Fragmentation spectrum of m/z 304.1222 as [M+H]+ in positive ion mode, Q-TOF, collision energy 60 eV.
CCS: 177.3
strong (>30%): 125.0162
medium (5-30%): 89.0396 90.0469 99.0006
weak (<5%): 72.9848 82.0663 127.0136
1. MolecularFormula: C16H18ClN3O
2. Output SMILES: Clc1cccc(CN2CCC(Oc3cnccn3)CC2)c1
